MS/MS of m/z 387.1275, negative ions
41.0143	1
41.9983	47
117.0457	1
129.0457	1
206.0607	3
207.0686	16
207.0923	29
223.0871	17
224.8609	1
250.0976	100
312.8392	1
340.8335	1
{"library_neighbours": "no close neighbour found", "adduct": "[M-H]-", "formula": "C22H17FN4O2", "precursor_ion": "C22H16FN4O2-", "fragments": "250.0976 C15H12N3O-, 207.0923 C14H11N2-, 41.9983 CNO-", "groups": "lactam; urea; benzene ring; aryl fluoride", "smiles": "O=C(Nc1ccccc1F)NC1N=C(c2ccccc2)c2ccccc2NC1=O", "instrument": "Orbitrap ID-X, MSn scans merged into one pseudo-MS2", "collision_energy": "merged NCE 15/20/40/60"}
